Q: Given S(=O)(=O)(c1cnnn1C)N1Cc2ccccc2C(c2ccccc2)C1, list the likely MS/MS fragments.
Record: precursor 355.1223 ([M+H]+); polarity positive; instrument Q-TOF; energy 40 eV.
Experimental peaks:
m/z & intensità & assegnazione \\
175.0293 & 1.000 &  \\
84.0568 & 0.800 & C3H6N3+ \\
208.1129 & 0.770 & C15H14N+ \\
179.0862 & 0.521 & C14H11+ \\
178.0785 & 0.505 & C14H10+ \\
91.0552 & 0.503 & C7H7+ \\
115.0551 & 0.443 & C9H7+ \\
193.1007 & 0.442 &  \\
355.1225 & 0.367 & C18H19N4O2S+ \\
117.0579 & 0.236 & C8H7N+ \\
163.0291 & 0.217 &  \\
166.0782 & 0.199 & C13H10+ \\
130.0659 & 0.183 & C9H8N+ \\
83.0487 & 0.178 &  \\
181.1021 & 0.165 & C14H13+ \\
82.0410 & 0.164 & C3H4N3+ \\
165.0709 & 0.124 & C13H9+ \\
206.0969 & 0.116 & C15H12N+ \\
148.0184 & 0.091 &  \\
210.1290 & 0.065 & C15H16N+ \\
